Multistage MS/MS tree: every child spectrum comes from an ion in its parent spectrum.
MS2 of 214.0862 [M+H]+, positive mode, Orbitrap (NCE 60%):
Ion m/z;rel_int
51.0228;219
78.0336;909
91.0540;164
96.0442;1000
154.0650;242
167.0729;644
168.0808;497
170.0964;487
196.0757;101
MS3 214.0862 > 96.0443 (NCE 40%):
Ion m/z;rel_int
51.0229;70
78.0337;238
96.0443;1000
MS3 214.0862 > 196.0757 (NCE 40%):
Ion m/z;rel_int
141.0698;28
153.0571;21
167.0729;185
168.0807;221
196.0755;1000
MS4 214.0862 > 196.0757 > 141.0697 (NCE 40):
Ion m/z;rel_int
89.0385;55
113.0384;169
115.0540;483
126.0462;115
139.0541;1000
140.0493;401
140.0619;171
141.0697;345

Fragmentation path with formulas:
C13H12NO2+ -(H2O)-> C13H10NO+ -(C2HNO)-> C11H9+
Formula	C13H11NO2
Smiles	Cc1c(C(=O)O)cccc1-c1ccccn1
